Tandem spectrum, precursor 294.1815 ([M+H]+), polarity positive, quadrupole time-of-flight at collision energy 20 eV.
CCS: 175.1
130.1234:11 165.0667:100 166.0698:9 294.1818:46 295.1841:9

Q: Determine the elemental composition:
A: C15H23N3O3
Q: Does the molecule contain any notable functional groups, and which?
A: methoxy, urea, pyridine, morpholine
Q: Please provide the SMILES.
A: COc1ccc(NC(=O)N2CC(C)OC(C)(C)C2)c(C)n1
